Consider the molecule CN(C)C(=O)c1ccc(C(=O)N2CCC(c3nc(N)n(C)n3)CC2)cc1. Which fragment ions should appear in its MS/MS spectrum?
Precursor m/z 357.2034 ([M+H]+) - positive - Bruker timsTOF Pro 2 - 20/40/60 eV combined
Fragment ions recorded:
TALL [>30%] at m/z 176.0712 [C10H10NO2+] 357.2044 [C18H25N6O2+].
MEDIUM [5-30%] at m/z 91.0545 [C7H7+] 103.0179 [C7H3O+] 120.0811 [C8H10N+].
SHORT [<5%] at m/z 148.0760 [C9H10NO+].
